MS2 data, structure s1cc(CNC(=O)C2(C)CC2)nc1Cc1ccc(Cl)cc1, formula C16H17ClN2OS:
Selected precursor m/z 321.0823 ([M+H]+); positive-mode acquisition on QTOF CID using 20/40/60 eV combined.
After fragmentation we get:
70.995:7 83.049:52 125.016:56 222.014:100 321.083:98
CCS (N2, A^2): 172.2
